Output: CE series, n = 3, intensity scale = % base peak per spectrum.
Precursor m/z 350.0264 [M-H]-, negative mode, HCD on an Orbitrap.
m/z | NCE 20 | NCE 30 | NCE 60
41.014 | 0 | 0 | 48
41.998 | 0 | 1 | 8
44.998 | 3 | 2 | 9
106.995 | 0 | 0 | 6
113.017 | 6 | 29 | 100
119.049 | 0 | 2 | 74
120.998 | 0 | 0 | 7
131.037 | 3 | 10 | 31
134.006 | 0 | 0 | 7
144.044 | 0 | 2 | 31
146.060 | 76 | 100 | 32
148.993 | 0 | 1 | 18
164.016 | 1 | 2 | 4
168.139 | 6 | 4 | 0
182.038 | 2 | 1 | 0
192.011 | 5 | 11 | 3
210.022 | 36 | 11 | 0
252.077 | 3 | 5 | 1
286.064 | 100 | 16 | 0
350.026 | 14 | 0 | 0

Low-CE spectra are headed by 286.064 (C14H12N3O2S-); high-CE spectra are headed by 113.017 (C4H5N2S-).
Q: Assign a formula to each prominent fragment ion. 286.064 C14H12N3O2S-, 210.022 C9H8NO3S-, 148.993 C7H3NOS-, 146.060 C9H8NO-, 131.037 C8H5NO-, 119.049 C8H7O-, 113.017 C4H5N2S-. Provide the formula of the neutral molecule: C14H13N3O4S2. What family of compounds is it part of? Organoheterocyclic compounds > Benzothiazines. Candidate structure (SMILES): Cc1cnc(NC(=O)C2=C(O)c3ccccc3S(=O)(=O)N2C)s1. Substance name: meloxicam.
